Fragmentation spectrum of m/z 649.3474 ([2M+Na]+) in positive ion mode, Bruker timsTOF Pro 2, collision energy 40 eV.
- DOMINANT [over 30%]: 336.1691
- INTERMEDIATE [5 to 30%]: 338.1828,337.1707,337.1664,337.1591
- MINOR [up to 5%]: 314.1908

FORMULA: C18H23N3O2
PRECURSOR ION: C36H46N6NaO4+
FRAGMENTS: 336.1691 C18H23N3NaO2+
